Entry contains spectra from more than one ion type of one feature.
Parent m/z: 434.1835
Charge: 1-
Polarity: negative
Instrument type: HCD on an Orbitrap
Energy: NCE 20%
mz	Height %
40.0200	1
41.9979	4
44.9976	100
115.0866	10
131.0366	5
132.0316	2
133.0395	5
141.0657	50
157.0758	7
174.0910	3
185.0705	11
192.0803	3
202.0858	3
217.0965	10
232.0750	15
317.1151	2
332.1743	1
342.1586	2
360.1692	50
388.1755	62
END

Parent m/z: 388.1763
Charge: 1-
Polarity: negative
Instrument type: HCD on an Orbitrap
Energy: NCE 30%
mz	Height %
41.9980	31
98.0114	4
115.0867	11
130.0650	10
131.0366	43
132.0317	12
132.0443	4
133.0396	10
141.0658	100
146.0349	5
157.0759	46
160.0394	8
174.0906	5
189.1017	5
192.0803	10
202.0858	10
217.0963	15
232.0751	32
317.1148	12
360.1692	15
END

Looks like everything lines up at 389.1853 from 434.1835 as [M+HCOO]-, 389.1836 from 388.1763 as [M-H]- neutral.
Question: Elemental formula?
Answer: C22H23N5O2
Question: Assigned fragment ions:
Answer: from the [M-H]- precursor, 174.0906 C9H10N4-, 157.0759 C10H9N2-, 146.0349 C7H4N3O-, 130.0650 C9H8N-, 41.9980 CNO-
Question: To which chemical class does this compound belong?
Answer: Organoheterocyclic compounds / Benzo-1,2,3-triazines
Question: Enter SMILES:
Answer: CC(C)C(C(=O)NCCc1c[nH]c2ccccc12)n1nnc2ccccc2c1=O
Question: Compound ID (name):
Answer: EiM07-17983
